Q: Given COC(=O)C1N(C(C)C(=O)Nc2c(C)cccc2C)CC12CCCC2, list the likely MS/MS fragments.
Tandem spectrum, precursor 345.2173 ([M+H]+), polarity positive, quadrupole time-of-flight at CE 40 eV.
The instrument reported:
93.071 = 19 = C7H9+ | 95.086 = 13 = C7H11+ | 110.097 = 21 = C7H12N+ | 121.065 = 14 = C8H9O+ | 136.113 = 15 = C9H14N+ | 196.134 = 100 = C11H18NO2+ | 285.197 = 9 = C18H25N2O+
CCS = 184.2
